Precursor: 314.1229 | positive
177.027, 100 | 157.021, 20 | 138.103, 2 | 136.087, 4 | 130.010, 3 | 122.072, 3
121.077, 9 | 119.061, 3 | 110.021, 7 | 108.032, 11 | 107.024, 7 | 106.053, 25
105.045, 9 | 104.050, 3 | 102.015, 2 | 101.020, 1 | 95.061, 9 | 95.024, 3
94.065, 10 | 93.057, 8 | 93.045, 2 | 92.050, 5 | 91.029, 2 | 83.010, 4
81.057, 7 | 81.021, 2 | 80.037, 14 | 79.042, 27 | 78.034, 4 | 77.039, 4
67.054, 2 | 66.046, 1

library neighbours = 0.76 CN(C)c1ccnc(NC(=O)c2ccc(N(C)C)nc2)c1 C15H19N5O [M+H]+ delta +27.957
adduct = [M+H]+
candidate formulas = C13H14F3N5O (+1.8 ppm), C9H16N9O2P (-2.7 ppm), C11H20FNO8 (-5.3 ppm), C8H17F2N7O2S (+7.6 ppm), C12H16FN5O4 (-9.6 ppm); 37 CHNOPSFCl formulas within 10 ppm
formula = C13H14F3N5O
smiles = CN(C)c1ccc(NC(=O)c2cnn(CC(F)(F)F)c2)nc1
instrument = Bruker timsTOF Pro 2
collision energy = 60 eV
ccs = 171.0
